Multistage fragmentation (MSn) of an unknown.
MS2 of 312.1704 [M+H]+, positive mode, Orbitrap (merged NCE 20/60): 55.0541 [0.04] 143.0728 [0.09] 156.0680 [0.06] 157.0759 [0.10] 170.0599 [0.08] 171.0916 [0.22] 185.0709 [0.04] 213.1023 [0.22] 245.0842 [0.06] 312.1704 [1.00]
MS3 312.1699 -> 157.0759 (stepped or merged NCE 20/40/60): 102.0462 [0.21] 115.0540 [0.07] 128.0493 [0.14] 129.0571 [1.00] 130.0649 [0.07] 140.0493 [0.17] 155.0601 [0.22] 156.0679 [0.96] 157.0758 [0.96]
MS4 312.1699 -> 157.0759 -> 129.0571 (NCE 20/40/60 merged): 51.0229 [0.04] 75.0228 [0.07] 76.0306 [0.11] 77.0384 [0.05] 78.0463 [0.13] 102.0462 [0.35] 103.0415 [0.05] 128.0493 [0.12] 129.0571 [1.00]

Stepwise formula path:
C18H22N3O2+ -(C8H13NO2)-> C10H9N2+ -(CH2N)-> C9H7N+
- What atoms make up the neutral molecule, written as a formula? C18H21N3O2
- Can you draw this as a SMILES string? O=C(C1CN(c2ccnc3ccccc23)CCO1)N1CCCC1
